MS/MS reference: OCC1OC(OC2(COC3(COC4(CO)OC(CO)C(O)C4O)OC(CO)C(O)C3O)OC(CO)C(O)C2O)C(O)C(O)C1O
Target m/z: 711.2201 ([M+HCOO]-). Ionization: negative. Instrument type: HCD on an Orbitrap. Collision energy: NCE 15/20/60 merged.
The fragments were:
59.0134 56
71.0134 49
85.0291 13
89.0239 53
101.0239 24
113.0239 27
485.1505 9
665.2117 100
